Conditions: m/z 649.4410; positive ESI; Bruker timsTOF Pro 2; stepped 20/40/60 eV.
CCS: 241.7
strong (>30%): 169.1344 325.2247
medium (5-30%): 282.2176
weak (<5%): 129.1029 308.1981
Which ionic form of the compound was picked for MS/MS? [2M+H]+. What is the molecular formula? C16H28N4O3. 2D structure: CC(C)(C)C(NC(N)=O)C(=O)N1CCC(N2CCCC2=O)CC1.
